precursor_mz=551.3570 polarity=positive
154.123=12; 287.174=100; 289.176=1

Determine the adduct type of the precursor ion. [2M+Na]+
What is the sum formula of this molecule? C15H24N2O2
Which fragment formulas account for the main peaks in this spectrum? 287.174 C15H24N2NaO2+, 154.123 C9H16NO+
Which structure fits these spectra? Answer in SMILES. CCC1CCCCCN1C(=O)c1cc(C(C)C)on1
Instrument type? Bruker timsTOF Pro 2
Which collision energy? 40 eV
CCS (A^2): 248.1
